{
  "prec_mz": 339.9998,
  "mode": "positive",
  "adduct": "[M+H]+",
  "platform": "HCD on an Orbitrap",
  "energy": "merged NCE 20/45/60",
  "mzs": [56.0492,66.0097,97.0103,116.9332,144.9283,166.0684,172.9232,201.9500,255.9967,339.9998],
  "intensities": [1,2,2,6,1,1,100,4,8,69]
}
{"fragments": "255.9967 C10H11BrNO2+; 172.9232 C5H2BrO2+; 116.9332 C3H2Br+", "formula": "C14H14BrNO2S", "groups": "amide; piperidine; furan; thiophene; aryl bromide", "smiles": "O=C(c1ccc(Br)o1)N1CCC(c2cccs2)CC1"}
